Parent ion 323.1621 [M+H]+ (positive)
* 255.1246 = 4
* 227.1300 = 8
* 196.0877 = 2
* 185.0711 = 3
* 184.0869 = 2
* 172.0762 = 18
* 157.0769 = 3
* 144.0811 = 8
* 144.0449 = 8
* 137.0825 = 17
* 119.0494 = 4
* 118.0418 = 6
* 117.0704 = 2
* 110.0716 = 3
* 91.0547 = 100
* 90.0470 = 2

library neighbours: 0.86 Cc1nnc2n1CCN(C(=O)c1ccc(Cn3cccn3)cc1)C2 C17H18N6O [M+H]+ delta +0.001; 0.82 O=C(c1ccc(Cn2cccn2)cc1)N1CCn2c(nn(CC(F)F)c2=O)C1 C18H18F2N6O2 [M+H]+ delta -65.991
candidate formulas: C14H19FN6O2 (-1.6 ppm), C17H18N6O (+1.9 ppm), C16H23ClN4O (-3.8 ppm), C19H24F2S (-5.8 ppm), C14H28ClN2O2P (-8.9 ppm); 39 CHNOPSFCl formulas within 10 ppm
formula: C17H18N6O
groups: amide, benzene ring, pyrazole
name: 1-[(4-{2-methyl-5H,6H,7H,8H-[1,2,4]triazolo[1,5-a]pyrazine-7-carbonyl}phenyl)methyl]-1H-pyrazole
smiles: Cc1nc2n(n1)CCN(C(=O)c1ccc(Cn3cccn3)cc1)C2
instrument: Bruker timsTOF Pro 2
collision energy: 40 eV
ccs: 167.7
